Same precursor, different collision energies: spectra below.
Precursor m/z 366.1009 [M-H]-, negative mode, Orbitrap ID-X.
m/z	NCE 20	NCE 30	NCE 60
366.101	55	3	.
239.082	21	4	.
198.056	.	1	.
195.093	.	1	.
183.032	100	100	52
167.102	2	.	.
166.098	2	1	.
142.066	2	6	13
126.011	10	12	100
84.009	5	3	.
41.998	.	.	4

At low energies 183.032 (C8H8ClN2O-) dominates the spectrum; 126.011 (C6H5ClN-) does so at high energies.
FRAGMENTS: 239.082 C14H11N2O2-, 183.032 C8H8ClN2O-, 142.066 C10H8N-, 126.011 C6H5ClN-
FORMULA: C20H18ClN3O2
NAME: N-{[(4-chlorophenyl)carbamoyl]methyl}-3-(quinolin-2-yl)propanamide
SMILES: n1c(CCC(=O)NCC(=O)Nc2ccc(Cl)cc2)ccc2ccccc12
